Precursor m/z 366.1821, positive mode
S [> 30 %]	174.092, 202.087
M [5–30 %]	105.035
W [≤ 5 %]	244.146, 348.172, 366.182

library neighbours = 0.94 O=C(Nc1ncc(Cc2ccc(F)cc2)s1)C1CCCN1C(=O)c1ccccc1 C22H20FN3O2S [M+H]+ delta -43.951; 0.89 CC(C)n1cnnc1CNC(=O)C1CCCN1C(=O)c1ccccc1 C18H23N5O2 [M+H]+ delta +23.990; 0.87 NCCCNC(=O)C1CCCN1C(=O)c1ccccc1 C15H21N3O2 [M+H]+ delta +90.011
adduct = [M+H]+
formula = C21H23N3O3
fragments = 202.087 C12H12NO2+; 174.092 C11H12NO+; 105.035 C7H5O+
diagnostic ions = 105.035 = benzoyl
smiles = O=C(NCCNC(=O)C1CCCN1C(=O)c1ccccc1)c1ccccc1
instrument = Bruker timsTOF Pro 2
collision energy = 20 eV
ccs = 188.6
